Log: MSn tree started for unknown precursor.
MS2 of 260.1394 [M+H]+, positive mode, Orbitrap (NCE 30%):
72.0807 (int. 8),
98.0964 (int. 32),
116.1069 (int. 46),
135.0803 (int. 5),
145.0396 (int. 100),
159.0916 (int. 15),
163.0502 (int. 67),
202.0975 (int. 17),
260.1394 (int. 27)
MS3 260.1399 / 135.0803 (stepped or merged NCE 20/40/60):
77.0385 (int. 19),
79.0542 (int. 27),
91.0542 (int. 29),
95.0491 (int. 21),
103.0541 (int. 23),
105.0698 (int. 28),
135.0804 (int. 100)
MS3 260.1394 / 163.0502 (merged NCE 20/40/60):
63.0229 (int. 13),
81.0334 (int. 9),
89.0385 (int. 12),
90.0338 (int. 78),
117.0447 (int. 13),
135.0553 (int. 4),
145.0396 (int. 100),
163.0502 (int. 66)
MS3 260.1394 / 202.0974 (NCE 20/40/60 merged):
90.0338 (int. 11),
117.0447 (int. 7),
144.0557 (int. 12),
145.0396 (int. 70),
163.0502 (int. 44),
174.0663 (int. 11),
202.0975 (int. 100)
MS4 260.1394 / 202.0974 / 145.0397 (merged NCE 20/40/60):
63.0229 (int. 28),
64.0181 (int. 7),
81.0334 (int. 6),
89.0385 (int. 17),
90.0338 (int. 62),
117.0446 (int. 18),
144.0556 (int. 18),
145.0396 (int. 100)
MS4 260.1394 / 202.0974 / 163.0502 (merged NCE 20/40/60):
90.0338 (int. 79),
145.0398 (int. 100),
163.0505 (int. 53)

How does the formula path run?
C14H18N3O2+, minus C3H6O gives C11H12N3O+, minus C3H7N gives C8H5N2O+
1. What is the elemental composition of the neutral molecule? C14H17N3O2
2. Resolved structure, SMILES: CC1CN(C(=O)c2n[nH]c3ccccc23)CCCO1
